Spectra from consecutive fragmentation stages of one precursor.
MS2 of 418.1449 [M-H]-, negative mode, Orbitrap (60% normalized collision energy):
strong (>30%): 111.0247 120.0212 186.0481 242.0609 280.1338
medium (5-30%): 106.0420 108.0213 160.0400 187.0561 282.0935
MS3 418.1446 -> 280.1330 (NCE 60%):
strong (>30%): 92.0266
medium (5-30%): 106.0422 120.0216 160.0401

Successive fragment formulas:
C25H21FNO4- -(C7H3FO2)-> C18H18NO2-
Which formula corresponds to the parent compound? C25H22FNO4
2D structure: O=C(O)c1ccc(CN(CC2CC2)C(=O)c2ccc(Oc3ccccc3F)cc2)cc1
